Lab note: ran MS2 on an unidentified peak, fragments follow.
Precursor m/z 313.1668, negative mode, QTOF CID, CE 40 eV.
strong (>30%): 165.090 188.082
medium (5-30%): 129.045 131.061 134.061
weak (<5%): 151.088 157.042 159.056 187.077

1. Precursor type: [M-H]-
2. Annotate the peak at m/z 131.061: C8H7N2-
3. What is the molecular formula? C17H22N4O2
4. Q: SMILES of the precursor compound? CNC(=O)c1ccc(CNc2nnc(CC3CCCC3)o2)cc1
